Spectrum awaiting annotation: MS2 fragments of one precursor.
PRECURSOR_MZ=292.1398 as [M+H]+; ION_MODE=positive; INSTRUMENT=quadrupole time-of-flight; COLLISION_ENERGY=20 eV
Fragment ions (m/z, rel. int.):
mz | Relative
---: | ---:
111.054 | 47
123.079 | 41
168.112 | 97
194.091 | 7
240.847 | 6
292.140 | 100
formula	C13H17N5O3
smiles	Cn1nccc1C1CN(C(=O)NCc2ccon2)CCO1
